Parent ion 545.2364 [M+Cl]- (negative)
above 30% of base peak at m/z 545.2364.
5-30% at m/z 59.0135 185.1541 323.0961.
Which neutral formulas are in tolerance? C23H42O12 (-1.2 ppm), C24H43FO8S (+1.4 ppm), C17H41ClF2N8O3S (-1.8 ppm), C23H38F4N4O2S (+3.6 ppm); 108 CHNOPSFCl formulas within 5 ppm
What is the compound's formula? C23H42O12
Peak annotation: 323.0961 C12H19O10-, 185.1541 C11H21O2-, 59.0135 C2H3O2-
Diagnostic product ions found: 185.1541 = fatty acyl carboxylate 11:0; 59.0135 = acetate or sugar cross-ring ion
Structural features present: ester, alcohol, glycoside, long alkyl chain
Structure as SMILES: CC(C)CCCCCCCC(=O)OCC1OC(OC2OC(CO)C(O)C(O)C2O)C(O)C(O)C1O
Which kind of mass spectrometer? Orbitrap ID-X
Collision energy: merged NCE 20/30/60
